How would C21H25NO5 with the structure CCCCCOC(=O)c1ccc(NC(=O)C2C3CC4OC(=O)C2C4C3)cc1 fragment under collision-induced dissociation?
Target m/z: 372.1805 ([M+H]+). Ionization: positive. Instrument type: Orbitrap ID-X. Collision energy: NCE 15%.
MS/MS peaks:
minor (up to 5%): [165.054 [C9H9O3+]]
moderate (5 to 30%): [93.070 [C7H9+] / 138.055 [C7H8NO2+] / 284.092 [C16H14NO4+] / 306.134 / 354.169 [C21H24NO4+]]
major (over 30%): [120.044 [C7H6NO+] / 183.065 / 208.133 [C12H18NO2+] / 302.103 [C16H16NO5+] / 372.180 [C21H26NO5+]]
